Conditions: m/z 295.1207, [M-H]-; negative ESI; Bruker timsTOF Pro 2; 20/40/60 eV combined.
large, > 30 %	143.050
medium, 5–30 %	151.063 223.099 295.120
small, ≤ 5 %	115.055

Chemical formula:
C16H16N4O2
Can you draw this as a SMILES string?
c1ccc(OC(C)C(=O)Nc2ncnn2C)c2ccccc12
